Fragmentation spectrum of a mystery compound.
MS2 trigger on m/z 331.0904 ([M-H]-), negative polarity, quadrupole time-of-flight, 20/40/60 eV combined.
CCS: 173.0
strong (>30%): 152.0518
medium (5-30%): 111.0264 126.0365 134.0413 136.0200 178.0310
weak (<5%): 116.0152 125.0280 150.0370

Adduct [M-H]- -> M = 331.0904 + 1.0073 = 332.0977 Da
81 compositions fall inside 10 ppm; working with C17H14F2N2O3 (+1.3 ppm; RDBE 11).
Going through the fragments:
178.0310 C9H5FNO2-, loss of C8H8FNO
152.0518 C8H7FNO-, loss of C9H6FNO2
136.0200 C7H3FNO-, loss of C10H10FNO2
134.0413 C8H5FN-, loss of C9H8FNO3
126.0365 C6H5FNO-, loss of C11H8FNO2
125.0280 C6H4FNO-, loss of C11H9FNO2
Substructures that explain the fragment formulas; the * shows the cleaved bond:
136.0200 *NC(=O)c1cccc(F)c1
The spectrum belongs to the C17H14F2N2O3 compound O=C(NCC(=O)N1CCOc2cc(F)ccc21)c1cccc(F)c1.
